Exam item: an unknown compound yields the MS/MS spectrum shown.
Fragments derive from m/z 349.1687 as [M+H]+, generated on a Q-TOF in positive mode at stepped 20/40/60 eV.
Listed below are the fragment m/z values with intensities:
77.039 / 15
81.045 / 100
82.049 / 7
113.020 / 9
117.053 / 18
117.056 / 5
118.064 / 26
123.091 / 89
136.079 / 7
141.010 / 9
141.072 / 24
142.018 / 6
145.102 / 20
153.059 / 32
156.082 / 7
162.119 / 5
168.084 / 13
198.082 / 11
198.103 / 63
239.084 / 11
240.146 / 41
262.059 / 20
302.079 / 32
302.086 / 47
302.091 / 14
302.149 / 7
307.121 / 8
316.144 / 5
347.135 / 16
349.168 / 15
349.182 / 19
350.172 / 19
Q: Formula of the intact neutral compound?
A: C17H24N4O2S
Q: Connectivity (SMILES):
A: CCNS(=O)(=O)c1ccc2c(c1)N(Cc1cnn(C(C)C)c1)CC2
